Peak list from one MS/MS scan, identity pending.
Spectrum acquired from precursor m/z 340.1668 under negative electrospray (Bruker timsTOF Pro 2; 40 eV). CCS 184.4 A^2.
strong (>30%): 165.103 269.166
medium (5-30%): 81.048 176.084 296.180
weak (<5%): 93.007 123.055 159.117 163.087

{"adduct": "[M-H]-", "neutral_mass": "341.1739", "precursor_ion": "C19H22N3O3-", "fragments": "296.180 C18H22N3O-, 176.084 C9H10N3O-, 165.103 C9H13N2O-, 81.048 C4H5N2-", "neutral_losses": "CO2 (carbon dioxide) to 296.180", "formula": "C19H23N3O3", "smiles": "C(=O)(O)CC(c1ccccc1)C1CCN(C(=O)c2cnn(C)c2)CC1"}
